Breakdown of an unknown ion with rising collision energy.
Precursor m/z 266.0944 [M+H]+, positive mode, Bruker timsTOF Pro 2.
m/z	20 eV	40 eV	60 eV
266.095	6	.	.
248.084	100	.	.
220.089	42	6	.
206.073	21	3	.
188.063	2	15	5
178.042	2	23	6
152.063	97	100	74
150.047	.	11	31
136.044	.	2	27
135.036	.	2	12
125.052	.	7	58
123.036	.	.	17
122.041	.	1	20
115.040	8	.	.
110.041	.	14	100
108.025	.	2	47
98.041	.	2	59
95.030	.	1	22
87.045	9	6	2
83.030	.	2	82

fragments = 248.084 C12H11FN3O2+; 220.089 C11H11FN3O+; 206.073 C10H9FN3O+; 188.063 C10H7FN3+; 178.042 C8H5FN3O+; 152.063 C7H7FN3+; 150.047 C7H5FN3+; 136.044 C7H5FN2+
formula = C12H12FN3O3
smiles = O=C(O)CCCC(=O)Nc1n[nH]c2cc(F)ccc12
